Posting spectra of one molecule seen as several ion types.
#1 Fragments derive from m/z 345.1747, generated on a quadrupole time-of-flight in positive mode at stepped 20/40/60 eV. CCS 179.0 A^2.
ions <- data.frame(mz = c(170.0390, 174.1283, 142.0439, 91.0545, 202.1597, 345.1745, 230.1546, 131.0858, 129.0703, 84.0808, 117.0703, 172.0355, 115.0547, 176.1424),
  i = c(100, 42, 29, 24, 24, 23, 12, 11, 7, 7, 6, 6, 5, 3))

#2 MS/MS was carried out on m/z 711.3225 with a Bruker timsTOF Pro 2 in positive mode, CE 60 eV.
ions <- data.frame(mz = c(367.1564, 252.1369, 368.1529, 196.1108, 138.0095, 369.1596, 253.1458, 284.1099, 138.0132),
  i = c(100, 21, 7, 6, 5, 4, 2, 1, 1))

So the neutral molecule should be 344.1674 from 345.1747 as [M+H]+; 344.1666 from 711.3225 as [2M+Na]+.
FORMULA: C18H24N4OS
FRAGMENTS: from the [M+H]+ precursor, 202.1597 C14H20N+; 174.1283 C12H16N+; 170.0390 C6H8N3OS+; 142.0439 C5H8N3S+; 91.0545 C7H7+
SMILES: CC(Sc1nncn1C)C(=O)N1CCCCC1Cc1ccccc1
